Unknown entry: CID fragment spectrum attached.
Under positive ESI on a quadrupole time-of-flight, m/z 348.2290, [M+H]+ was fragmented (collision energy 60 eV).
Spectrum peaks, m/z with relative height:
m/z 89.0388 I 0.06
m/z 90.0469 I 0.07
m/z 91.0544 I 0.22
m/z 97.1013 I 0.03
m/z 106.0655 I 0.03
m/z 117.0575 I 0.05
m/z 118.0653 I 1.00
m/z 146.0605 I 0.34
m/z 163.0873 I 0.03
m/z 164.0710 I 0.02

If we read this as [M+H]+, the neutral should be 348.2290 - 1.0073 = 347.2217 Da.
Taking C19H29N3O3 from the 19 candidates at 10 ppm (+2.4 ppm error, RDBE 7).
Annotated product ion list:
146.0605 C9H8NO+, loss of C10H22N2O2
118.0653 C8H8N+, loss of C11H22N2O3
91.0544 C7H7+, loss of C12H23N3O3; benzyl/tropylium
90.0469 C7H6+, loss of C12H24N3O3
89.0388 C7H5+, loss of C12H25N3O3
Proposed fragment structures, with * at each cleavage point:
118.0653 *CNc1ccc(C*)cc1
91.0544 *Cc1ccc(*)cc1
90.0469 *Cc1ccc(*)cc1
89.0388 *Cc1ccc(*)cc1
Solution: 2-[(4-{[(2-hydroxyethyl)carbamoyl]methyl}phenyl)amino]-N-(4-methylcyclohexyl)acetamide (C19H29N3O3), SMILES CC1CCC(NC(=O)CNc2ccc(CC(=O)NCCO)cc2)CC1.
